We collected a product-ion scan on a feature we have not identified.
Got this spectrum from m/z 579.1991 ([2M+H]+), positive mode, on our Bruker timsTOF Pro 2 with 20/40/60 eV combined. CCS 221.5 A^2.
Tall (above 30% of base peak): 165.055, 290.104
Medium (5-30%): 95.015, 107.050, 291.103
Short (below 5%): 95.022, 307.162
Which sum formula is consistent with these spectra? C15H15NO5
Proposed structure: CN(Cc1ccc(OCC(=O)O)cc1)C(=O)c1ccoc1
